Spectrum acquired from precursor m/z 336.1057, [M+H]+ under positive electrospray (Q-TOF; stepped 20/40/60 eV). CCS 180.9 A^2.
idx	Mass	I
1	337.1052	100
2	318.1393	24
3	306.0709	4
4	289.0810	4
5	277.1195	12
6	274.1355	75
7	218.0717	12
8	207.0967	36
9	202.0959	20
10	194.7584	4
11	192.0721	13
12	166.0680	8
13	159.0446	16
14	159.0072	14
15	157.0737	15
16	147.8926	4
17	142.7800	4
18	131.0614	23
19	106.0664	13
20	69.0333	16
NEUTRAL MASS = 335.0991
FRAGMENTS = 306.0709 C16H15FO3S+, 166.0680 C9H12NS+, 69.0333 C4H5O+
FORMULA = C17H18FNO3S
GROUPS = sulfonamide; benzene ring; aryl fluoride
SMILES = S(=O)(=O)(NCC1CCOc2ccccc21)c1ccc(C)cc1F
